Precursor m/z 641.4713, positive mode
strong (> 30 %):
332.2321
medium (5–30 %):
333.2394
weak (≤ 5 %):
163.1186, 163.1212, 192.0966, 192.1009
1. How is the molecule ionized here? [2M+Na]+
2. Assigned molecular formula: C17H31N3O2
3. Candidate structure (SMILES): COCCC1(CNC(=O)NC2CCN(C3CC3)CC2)CCC1
4. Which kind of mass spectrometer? Bruker timsTOF Pro 2
5. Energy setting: 40 eV
6. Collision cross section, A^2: 266.4
